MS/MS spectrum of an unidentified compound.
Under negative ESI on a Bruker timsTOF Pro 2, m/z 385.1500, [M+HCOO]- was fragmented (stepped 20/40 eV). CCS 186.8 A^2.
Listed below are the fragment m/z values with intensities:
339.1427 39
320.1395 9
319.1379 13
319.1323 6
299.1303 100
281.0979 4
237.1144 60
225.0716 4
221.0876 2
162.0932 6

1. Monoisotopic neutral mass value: 340.1511
2. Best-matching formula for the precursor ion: C17H20F3N4O3-
3. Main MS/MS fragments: 339.1427 C16H18F3N4O-; 299.1303 C16H16FN4O-; 237.1144 C14H13N4-
4. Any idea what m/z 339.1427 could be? C16H18F3N4O-
5. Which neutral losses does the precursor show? CH2O2 (formic acid from the adduct) to 339.1427
6. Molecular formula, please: C16H19F3N4O
7. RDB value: 8
8. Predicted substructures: amide, aniline nitrogen, benzene ring, imidazole, trifluoromethyl
9. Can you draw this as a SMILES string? CC(=O)Nc1c(C)ccc(NCc2nccn2CC(F)(F)F)c1C
